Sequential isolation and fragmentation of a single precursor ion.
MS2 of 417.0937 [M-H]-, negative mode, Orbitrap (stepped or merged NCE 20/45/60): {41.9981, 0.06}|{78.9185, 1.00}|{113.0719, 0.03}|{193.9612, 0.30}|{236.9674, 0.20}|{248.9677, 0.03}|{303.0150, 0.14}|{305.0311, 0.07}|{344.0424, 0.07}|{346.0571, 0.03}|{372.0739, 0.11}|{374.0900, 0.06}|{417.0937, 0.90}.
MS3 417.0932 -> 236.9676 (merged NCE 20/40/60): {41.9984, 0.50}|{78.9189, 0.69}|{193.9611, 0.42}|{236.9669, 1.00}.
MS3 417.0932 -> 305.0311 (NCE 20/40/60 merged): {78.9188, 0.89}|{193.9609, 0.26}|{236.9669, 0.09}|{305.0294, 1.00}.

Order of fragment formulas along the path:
C19H22BrN4O2- -(C10H16N2O)-> C9H6BrN2O-
C19H22BrN4O2- -(C5H8N2O)-> C14H14BrN2O-
What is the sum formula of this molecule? C19H23BrN4O2. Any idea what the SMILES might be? NC(=O)C1CCCN1C1CCN(C(=O)c2cc3c(Br)cccc3[nH]2)CC1.
